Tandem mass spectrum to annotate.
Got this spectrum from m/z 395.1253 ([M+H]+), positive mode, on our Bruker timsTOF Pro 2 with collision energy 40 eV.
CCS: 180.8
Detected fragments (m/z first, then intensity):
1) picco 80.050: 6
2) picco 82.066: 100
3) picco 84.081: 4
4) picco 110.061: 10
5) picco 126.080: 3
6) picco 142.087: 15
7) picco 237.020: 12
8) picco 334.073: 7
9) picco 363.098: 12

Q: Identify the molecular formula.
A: C16H21F3N2O4S
Q: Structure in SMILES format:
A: C1(OC)CNCCC1C(=O)NCc1cc(C(F)(F)F)cc(S(C)(=O)=O)c1
